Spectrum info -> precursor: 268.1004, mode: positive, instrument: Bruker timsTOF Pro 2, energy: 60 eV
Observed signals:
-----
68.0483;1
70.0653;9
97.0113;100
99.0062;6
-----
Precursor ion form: [M+H]+. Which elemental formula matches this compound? C13H17NO3S. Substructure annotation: carboxylic acid; amide; thiophene. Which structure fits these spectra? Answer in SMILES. CC(CN(C(=O)Cc1ccsc1)C1CC1)C(=O)O.
